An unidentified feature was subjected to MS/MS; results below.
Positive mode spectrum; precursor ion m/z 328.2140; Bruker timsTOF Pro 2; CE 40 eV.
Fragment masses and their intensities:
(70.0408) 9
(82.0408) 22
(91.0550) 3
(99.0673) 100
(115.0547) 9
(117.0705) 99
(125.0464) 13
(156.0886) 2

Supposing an [M+H]+ ion, M works out to 328.2140 - 1.0073 = 327.2067 Da.
A 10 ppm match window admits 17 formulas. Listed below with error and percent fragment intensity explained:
C15H26FN5O2 -1.0 ppm, 96%
C18H25N5O +2.5 ppm, 100%
C16H30N3O2P -2.6 ppm, 96%
C17H29NO5 +6.6 ppm, 57%
C15H29N5OS -7.8 ppm, 96%
Note: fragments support C18H25N5O best. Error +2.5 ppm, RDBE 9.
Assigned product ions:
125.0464 C4H5N4O+, loss of C14H21N
117.0705 C9H9+, loss of C9H17N5O
115.0547 C9H7+, loss of C9H19N5O
99.0673 C3H7N4+, loss of C15H19NO
91.0550 C7H7+, loss of C11H19N5O; benzyl/tropylium
82.0408 C3H4N3+, loss of C15H22N2O
70.0408 C2H4N3+, loss of C16H22N2O
Assign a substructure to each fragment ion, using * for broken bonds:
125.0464 *C(=O)NCc1ncnn1*
117.0705 *C1CCc2ccccc21
115.0547 *C1CCc2ccccc21
99.0673 *NCc1ncnn1*
The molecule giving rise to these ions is CC(C)(C)n1ncnc1CNC(=O)N(C)C1CCc2ccccc21 (C18H25N5O).
Why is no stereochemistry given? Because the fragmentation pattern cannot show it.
